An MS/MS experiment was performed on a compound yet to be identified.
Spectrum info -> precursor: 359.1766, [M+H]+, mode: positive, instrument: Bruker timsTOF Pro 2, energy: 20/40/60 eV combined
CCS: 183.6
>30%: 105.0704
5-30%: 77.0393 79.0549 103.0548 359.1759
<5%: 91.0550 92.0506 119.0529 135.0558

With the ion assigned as [M+H]+, the free molecule has mass 359.1766 - 1.0073 = 358.1693.
Of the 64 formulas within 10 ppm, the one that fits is C23H22N2O2 (+3.3 ppm, RDBE 14).
MS2 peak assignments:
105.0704 C8H9+, loss of C15H14N2O2
103.0548 C8H7+, loss of C15H16N2O2
79.0549 C6H7+, loss of C17H16N2O2
77.0393 C6H5+, loss of C17H18N2O2; phenyl
Substructures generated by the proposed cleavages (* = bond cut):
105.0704 *Cc1ccccc1C
103.0548 *Cc1ccccc1C
In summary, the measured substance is Cc1ccccc1CN(Cc1ccccn1)C(=O)C1Cc2ccccc2O1, of composition C23H22N2O2.
The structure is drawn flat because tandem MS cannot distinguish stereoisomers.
